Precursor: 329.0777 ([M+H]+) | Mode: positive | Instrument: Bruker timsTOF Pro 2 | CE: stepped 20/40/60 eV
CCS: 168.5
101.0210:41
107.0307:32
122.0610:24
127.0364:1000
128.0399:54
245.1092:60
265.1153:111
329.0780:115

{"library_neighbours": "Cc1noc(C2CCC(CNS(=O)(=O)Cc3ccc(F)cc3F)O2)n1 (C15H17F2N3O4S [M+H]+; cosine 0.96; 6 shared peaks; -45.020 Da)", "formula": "C14H14F2N2O3S", "fragments": "127.0364 C7H5F2+", "smiles": "COc1cccc(CNS(=O)(=O)Cc2ccc(F)cc2F)n1"}
